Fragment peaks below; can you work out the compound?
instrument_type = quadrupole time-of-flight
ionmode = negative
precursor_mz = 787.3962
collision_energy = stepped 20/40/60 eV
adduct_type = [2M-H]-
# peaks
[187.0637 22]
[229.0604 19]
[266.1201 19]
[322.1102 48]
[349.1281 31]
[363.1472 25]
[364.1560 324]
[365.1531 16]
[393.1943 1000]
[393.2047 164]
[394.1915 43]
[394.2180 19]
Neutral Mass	394.2005
Precursor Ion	C44H51N8O6-
Fragments	393.1943 C22H25N4O3-
Formula	C22H26N4O3
Rdbe	12
Groups	amide, benzene ring, pyridine, indole
Smiles	CCOc1cc2c(c3[nH]c(C(=O)NCc4ccc(N(C)C)nc4)cc13)OC(C)C2
